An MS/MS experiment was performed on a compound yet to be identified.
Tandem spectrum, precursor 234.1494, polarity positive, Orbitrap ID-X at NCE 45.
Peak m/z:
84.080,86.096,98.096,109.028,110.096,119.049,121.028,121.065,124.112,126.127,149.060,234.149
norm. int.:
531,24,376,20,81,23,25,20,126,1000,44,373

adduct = [M+H]+
neutral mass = 233.1416
neutral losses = C5H11N (piperidine) to 149.060
diagnostic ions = 84.080 = tetrahydropyridinium (piperidine type)
formula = C14H19NO2
rdbe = 6
smiles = c1ccc2c(c1)OCC(CN1CCCCC1)O2
name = Piperoxan
